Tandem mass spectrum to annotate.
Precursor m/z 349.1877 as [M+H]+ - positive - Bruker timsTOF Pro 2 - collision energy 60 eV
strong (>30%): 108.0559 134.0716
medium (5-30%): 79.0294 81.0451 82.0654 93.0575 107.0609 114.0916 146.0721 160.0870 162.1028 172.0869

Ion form [M+H]+; neutral M computed as 349.1877 - 1.0073 = 348.1804.
Of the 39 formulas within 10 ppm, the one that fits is C17H24N4O4 (+1.9 ppm, RDBE 8).
Peak-by-peak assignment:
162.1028 C9H12N3+, loss of C8H13NO4
134.0716 C7H8N3+, loss of C10H17NO4
108.0559 C5H6N3+, loss of C12H19NO4
82.0654 C5H8N+, loss of C12H17N3O4
79.0294 C4H3N2+, loss of C13H22N2O4
Substructures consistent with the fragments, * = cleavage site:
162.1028 *C1CCN(c2cnccn2)CC1
82.0654 *C1CCN(*)CC1
79.0294 *c1cnccn1
Taken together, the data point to COCC1(C(=O)O)CCCN1C(=O)C1CCN(c2cnccn2)CC1 (C17H24N4O4).
